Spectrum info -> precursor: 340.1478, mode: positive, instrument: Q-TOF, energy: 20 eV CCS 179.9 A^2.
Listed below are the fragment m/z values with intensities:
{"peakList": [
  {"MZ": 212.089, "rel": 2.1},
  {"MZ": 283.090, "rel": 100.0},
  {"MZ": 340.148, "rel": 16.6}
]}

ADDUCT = [M+H]+
FORMULA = C16H19F2N3O3
FRAGMENTS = 283.090 C13H13F2N2O3+
SMILES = O=C(NC1CCCN(c2ccc(OC(F)F)cc2)C1=O)N1CCC1
